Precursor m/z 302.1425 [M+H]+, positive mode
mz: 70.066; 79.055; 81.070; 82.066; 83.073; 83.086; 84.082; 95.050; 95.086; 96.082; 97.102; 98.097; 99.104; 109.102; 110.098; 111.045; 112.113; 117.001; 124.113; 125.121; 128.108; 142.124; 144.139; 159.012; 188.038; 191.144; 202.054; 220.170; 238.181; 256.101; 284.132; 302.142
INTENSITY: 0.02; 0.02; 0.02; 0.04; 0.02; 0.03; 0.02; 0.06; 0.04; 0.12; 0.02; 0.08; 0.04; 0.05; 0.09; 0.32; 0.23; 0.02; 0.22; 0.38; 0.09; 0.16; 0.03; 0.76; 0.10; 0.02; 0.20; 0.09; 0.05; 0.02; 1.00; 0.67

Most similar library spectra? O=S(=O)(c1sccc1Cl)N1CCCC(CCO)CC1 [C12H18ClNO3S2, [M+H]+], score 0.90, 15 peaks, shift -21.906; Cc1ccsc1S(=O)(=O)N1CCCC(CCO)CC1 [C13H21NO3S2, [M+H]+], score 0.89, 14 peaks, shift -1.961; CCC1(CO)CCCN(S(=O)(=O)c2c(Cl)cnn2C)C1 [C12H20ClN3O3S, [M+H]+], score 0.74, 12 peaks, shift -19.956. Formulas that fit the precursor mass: C13H21FN3O2P (-1.1 ppm), C14H23NO4S (+1.5 ppm), C9H24ClN5O2S (+4.3 ppm), C8H24N5O3PS (+4.9 ppm), C10H16F5N5 (+8.8 ppm); 28 CHNOPSFCl formulas within 10 ppm. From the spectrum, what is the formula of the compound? C14H23NO4S. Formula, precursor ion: C14H24NO4S+. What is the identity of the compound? 2-{1-[(2,5-dimethylfuran-3-yl)sulfonyl]azepan-4-yl}ethan-1-ol. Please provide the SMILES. Cc1cc(S(=O)(=O)N2CCCC(CCO)CC2)c(C)o1. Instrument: Bruker timsTOF Pro 2. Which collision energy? stepped 20/40/60 eV. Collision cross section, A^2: 165.2.
